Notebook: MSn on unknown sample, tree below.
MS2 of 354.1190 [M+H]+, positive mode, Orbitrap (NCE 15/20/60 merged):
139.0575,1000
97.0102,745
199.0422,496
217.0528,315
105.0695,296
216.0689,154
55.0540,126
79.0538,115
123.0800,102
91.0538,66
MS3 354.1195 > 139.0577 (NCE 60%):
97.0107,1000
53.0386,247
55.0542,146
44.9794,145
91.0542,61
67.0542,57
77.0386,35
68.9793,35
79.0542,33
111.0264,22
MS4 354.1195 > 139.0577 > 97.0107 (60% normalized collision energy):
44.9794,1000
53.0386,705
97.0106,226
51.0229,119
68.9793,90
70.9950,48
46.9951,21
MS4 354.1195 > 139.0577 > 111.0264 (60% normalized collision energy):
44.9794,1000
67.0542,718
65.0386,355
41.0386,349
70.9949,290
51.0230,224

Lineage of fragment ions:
C17H24NO3S2+ -(C9H13NO3S)-> C8H11S+ -(C3H6)-> C5H5S+
C17H24NO3S2+ -(C9H13NO3S)-> C8H11S+ -(C2H4)-> C6H7S+
Identify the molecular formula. C17H23NO3S2. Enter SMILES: s1ccc(C(C)(C)CNS(=O)(=O)c2cc(C)c(C)cc2OC)c1.
